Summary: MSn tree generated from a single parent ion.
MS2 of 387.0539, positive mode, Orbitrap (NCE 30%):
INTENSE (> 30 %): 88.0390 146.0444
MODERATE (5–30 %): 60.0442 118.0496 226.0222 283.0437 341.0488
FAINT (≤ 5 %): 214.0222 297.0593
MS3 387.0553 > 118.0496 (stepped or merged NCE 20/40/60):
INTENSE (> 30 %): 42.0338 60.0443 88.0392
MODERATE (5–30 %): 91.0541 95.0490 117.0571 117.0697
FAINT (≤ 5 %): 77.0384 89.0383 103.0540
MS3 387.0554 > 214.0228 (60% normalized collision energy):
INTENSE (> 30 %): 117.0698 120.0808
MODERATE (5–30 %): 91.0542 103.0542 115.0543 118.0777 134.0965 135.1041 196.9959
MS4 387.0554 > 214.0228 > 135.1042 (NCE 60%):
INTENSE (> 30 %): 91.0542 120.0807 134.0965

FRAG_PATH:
C15H20BrN2O5+ -(C11H12BrNO2)-> C4H8NO3+
C15H20BrN2O5+ -(C6H7NO5)-> C9H13BrN+ -(Br)-> C9H13N+
Precursor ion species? [M+H]+. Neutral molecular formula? C15H19BrN2O5. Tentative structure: Cc1cc(C)c(NC(=O)CN(CC(=O)O)CC(=O)O)c(C)c1Br. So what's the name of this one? Mebrofenin.
